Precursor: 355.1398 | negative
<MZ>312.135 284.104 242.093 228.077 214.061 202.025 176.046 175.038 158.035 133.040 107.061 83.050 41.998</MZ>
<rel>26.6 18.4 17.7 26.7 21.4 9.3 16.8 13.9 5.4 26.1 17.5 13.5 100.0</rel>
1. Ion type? [M-H]-
2. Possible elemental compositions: C19H21FN4S (-0.1 ppm), C18H20N4O4 (-3.9 ppm), C15H30Cl2N2OS (+4.2 ppm); 39 CHNOPSFCl formulas within 5 ppm
3. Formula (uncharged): C18H20N4O4
4. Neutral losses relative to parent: CHNO (isocyanic acid) to 312.135
5. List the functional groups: amide; pyridine; pyrimidine
6. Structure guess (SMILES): Cc1cc(C(=O)NC2C3CCOC3C23CCC3)nc2[nH]c(=O)[nH]c(=O)c12
7. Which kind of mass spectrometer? Orbitrap ID-X
8. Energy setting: 60% (normalized)
